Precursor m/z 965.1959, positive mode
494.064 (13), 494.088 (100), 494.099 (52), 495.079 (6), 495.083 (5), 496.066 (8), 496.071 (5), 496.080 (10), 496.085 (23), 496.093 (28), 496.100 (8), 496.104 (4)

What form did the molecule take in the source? [2M+Na]+. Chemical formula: C23H22ClN3O4S. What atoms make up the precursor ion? C46H44Cl2N6NaO8S2+. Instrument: Bruker timsTOF Pro 2. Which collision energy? 40 eV.
